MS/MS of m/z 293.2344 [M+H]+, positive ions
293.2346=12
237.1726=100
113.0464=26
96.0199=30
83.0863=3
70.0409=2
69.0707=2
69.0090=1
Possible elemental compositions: C16H28N4O (+2.8 ppm), C15H32O5 (+7.4 ppm), C13H32N4OS (-8.8 ppm); 7 CHNOPSFCl formulas within 10 ppm. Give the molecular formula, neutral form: C16H28N4O. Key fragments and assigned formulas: 237.1726 C12H21N4O+, 113.0464 C3H5N4O+, 96.0199 C3H2N3O+, 83.0863 C6H11+. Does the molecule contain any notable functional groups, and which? amide. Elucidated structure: CC1(CNC(=O)c2ncn(C(C)(C)C)n2)CCCCCC1. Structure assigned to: 1-tert-butyl-N-[(1-methylcycloheptyl)methyl]-1H-1,2,4-triazole-3-carboxamide. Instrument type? Bruker timsTOF Pro 2. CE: stepped 20/40/60 eV. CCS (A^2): 179.8.
